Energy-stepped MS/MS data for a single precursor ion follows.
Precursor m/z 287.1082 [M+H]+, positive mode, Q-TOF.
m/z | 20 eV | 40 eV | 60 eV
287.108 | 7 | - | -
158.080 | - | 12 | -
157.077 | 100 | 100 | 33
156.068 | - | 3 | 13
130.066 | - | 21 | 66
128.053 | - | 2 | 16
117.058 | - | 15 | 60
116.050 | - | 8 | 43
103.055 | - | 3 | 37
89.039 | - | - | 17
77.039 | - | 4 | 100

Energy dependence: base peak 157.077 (C10H9N2+) at low CE -> 77.039 (C6H5+) at high CE.
Question: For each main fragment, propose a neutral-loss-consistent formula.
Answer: 157.077 C10H9N2+; 156.068 C10H8N2+; 77.039 C6H5+
Question: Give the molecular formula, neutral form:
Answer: C13H14N6S
Question: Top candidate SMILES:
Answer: Cn1c(N)nnc1SCc1ccn(-c2ccccc2)n1
